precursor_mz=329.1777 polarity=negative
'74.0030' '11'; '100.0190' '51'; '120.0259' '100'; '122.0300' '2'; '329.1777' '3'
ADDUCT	[M-H]-
NEUTRAL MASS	330.1856
FORMULA	C18H23FN4O
RDBE	9
SMILES	CN1CCC(N2CCC(NC(=O)c3ccc(F)c(C#N)c3)C2)CC1
NAME	3-cyano-4-fluoro-N-[1-(1-methylpiperidin-4-yl)pyrrolidin-3-yl]benzamide
INSTRUMENT	Bruker timsTOF Pro 2
COLLISION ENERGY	40 eV
CCS	186.9
